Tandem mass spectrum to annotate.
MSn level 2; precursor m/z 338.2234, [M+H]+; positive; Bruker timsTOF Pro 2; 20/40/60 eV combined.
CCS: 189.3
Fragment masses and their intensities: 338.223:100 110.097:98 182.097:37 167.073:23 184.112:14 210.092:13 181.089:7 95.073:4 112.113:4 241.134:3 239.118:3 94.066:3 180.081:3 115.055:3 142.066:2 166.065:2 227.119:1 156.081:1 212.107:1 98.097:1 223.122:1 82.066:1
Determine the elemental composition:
C21H27N3O
Report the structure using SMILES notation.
c1(C(=O)NCC2CCCN(C)C2)cc(C2CC2)nc2ccc(C)cc12
What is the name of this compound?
2-cyclopropyl-6-methyl-N-[(1-methylpiperidin-3-yl)methyl]quinoline-4-carboxamide
